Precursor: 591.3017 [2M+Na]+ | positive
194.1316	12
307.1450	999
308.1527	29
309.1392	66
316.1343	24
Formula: C14H24N2O2S
Fragments: 307.1450 C14H24N2NaO2S+
Instrument: Bruker timsTOF Pro 2
Collision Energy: 40 eV
Ccs: 251.0
